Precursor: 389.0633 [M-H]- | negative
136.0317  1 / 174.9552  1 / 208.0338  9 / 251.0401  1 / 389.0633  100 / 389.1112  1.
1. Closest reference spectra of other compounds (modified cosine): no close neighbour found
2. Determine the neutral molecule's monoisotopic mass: 390.0717
3. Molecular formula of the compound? C18H16ClFN4OS
4. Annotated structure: Cc1nc(Nc2ccc(F)cn2)sc1C(=O)NCCc1ccc(Cl)cc1
5. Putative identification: N-[2-(4-chlorophenyl)ethyl]-2-[(5-fluoropyridin-2-yl)amino]-4-methyl-1,3-thiazole-5-carboxamide
6. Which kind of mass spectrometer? Orbitrap ID-X
7. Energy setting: 20% (normalized)
